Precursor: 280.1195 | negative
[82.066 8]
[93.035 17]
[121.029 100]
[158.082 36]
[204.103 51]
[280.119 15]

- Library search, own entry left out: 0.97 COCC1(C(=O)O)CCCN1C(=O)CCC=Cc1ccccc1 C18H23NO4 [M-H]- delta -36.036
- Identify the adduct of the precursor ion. [M-H]-
- Formula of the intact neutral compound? C14H19NO5
- Proposed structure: C1(COC)(C(=O)O)CCCN1C(=O)CCc1ccco1
- Exam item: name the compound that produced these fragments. 1-[3-(furan-2-yl)propanoyl]-2-(methoxymethyl)pyrrolidine-2-carboxylic acid
- MS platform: Bruker timsTOF Pro 2
- Which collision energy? 20/40/60 eV combined
- Collision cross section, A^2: 165.8
